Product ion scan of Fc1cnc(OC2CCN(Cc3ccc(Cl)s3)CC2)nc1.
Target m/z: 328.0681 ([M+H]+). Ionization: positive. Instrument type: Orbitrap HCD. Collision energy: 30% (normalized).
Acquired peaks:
Dominant, over 30%: 130.971
Intermediate, 5 to 30%: 84.080 [C5H10N+] / 214.045 [C10H13ClNS+]
Minor, up to 5%: 82.065 [C5H8N+]
